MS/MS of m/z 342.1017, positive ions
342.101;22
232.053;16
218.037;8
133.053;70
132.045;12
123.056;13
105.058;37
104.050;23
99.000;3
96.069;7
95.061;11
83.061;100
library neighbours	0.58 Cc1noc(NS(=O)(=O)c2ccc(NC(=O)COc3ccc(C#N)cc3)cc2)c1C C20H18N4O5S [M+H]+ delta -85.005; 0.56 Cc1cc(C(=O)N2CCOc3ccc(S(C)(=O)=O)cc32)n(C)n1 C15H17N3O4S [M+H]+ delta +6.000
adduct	[M+H]+
candidate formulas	C16H21ClNO3P (-1.0 ppm), C9H18F3NO9 (+3.1 ppm), C18H16ClN3O2 (+3.9 ppm), C13H17Cl2N7 (+6.4 ppm), C9H15F3N7O2P (-9.6 ppm); 76 CHNOPSFCl formulas within 10 ppm
formula	C18H16ClN3O2
fragments	105.058 C7H7N+; 104.050 C7H6N+; 83.061 C4H7N2+
smiles	c1cc(Oc2ccccc2Cl)ccc1NC(=O)Cn1ccnc1C
instrument	Bruker timsTOF Pro 2
collision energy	40 eV
ccs	187.9
